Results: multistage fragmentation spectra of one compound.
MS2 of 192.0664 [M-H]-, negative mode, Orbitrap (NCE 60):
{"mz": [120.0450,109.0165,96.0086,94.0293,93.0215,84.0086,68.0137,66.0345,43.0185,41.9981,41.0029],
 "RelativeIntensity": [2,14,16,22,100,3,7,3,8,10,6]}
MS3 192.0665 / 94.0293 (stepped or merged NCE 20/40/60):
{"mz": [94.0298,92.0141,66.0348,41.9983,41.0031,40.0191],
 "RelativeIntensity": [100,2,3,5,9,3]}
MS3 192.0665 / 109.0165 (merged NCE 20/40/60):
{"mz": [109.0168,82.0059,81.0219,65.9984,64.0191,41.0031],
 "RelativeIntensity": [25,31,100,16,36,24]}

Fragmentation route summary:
C10H10NO3-, minus C5H6O2 gives C5H4NO-
C10H10NO3-, minus C5H7O gives C5H3NO2-
formula	C10H11NO3
smiles	O=C(O)c1ccnc(OC2CCC2)c1
